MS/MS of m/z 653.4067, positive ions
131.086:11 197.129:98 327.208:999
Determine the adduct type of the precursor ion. [2M+H]+. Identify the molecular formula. C20H26N2O2. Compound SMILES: Cc1cccc2c1CCC2NC(=O)NCC12CC1COC21CCC1. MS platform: Bruker timsTOF Pro 2. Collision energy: 20 eV. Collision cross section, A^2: 264.1.
